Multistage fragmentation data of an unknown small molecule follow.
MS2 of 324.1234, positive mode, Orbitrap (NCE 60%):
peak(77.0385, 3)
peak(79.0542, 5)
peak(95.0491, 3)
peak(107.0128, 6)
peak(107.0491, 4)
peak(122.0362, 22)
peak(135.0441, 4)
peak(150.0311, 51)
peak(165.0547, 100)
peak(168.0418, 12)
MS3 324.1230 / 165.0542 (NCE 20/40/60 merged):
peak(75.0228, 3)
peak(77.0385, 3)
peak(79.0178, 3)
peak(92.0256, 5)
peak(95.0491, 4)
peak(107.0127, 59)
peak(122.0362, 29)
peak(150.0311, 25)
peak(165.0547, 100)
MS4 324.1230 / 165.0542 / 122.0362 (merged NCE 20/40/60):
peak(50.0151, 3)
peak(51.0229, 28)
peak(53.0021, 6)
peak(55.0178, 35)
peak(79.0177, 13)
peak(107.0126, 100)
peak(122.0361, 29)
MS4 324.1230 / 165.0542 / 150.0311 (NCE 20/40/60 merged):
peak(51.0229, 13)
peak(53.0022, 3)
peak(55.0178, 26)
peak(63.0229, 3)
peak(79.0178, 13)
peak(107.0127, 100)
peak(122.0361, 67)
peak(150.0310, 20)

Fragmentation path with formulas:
C19H18NO4+, minus C10H9NO gives C9H9O3+, minus C2H3O gives C7H6O2+
C19H18NO4+, minus C10H9NO gives C9H9O3+, minus CH3 gives C8H6O3+
Question: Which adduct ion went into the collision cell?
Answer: [M+H]+
Question: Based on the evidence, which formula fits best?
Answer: C19H17NO4
Question: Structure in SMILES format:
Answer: COc1cccc(OC)c1C(=O)Oc1cccc2ccc(C)nc12
Question: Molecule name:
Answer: GNF-Pf-1456
